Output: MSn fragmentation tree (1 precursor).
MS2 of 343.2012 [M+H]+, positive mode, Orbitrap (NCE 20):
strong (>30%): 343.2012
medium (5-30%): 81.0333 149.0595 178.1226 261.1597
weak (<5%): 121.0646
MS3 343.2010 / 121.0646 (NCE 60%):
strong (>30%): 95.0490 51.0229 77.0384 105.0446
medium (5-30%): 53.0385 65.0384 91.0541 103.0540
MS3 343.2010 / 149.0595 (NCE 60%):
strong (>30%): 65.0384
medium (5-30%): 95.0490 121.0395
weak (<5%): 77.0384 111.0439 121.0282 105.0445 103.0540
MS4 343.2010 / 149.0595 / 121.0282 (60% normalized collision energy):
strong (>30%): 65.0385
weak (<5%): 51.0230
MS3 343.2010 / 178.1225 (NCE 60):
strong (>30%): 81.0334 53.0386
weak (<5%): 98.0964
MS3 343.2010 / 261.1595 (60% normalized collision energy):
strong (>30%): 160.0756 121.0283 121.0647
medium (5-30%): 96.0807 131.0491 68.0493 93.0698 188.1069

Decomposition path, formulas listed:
C20H27N2O3+, minus C12H18N2O2 gives C8H9O+
C20H27N2O3+, minus C11H18N2O gives C9H9O2+, minus C2H4 gives C7H5O2+
C20H27N2O3+, minus C9H11NO2 gives C11H16NO+
C20H27N2O3+, minus C5H6O gives C15H21N2O2+
{"formula": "C20H26N2O3", "smiles": "CCOc1ccccc1C(=O)NCC1CCN(Cc2ccco2)CC1"}
